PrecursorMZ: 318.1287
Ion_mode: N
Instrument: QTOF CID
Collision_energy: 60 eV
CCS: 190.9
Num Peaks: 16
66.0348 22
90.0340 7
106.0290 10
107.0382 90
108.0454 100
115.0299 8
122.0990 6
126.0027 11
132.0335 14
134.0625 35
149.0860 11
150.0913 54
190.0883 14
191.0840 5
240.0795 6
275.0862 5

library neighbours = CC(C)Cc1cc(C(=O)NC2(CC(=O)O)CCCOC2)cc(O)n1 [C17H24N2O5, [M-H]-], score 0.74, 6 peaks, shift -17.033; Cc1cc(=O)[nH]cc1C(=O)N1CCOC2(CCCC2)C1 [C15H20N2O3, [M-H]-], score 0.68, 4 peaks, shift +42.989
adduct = [M-H]-
neutral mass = 319.1354
formula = C16H21N3O2S
fragments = 190.0883 C11H12NO2-, 150.0913 C9H12NO-, 149.0860 C9H11NO-, 134.0625 C8H8NO-, 132.0335 C7H4N2O-, 108.0454 C6H6NO-, 107.0382 C6H5NO-, 66.0348 C4H4N-
groups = amide; pyridine; thiazole
smiles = C(=O)(NC(C)c1cnc(C)s1)c1cc(O)nc(CC(C)C)c1
